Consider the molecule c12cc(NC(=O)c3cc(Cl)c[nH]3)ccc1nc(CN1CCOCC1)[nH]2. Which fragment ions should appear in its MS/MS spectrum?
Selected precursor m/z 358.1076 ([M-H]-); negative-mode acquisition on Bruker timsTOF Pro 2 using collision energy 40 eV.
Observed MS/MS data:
strong (>30%): 144.0571 [C8H6N3-] 231.1258 [C12H15N4O-]
medium (5-30%): 99.9960 [C4H3ClN-] 145.0640 229.0413 257.1048 [C13H13N4O2-] 272.0473 315.1020 [C16H16ClN4O-]
